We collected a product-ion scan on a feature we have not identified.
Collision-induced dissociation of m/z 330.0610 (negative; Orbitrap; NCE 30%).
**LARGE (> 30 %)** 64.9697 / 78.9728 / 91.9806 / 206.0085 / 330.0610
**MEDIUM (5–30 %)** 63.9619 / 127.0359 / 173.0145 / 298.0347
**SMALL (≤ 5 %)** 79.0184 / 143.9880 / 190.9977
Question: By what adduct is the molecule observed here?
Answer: [M-H]-
Question: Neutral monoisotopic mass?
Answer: 331.0690
Question: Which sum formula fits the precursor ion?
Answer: C14H14F2NO4S-
Question: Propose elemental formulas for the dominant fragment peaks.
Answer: 298.0347 C13H10F2NO3S-, 173.0145 C6H7NO3S-, 127.0359 C7H5F2-, 91.9806 CH2NO2S-, 79.0184 C5H3O-, 78.9728 HNO2S-, 64.9697 HO2S-, 63.9619 O2S-
Question: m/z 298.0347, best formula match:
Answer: C13H10F2NO3S-
Question: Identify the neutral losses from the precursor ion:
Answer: CH4O (methanol) to 298.0347
Question: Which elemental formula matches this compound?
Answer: C14H15F2NO4S
Question: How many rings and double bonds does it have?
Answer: 7
Question: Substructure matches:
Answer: methoxy, sulfonamide, benzene ring, furan, aryl fluoride
Question: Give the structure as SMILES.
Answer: c1(C(CNS(=O)(=O)Cc2cc(F)cc(F)c2)OC)ccco1
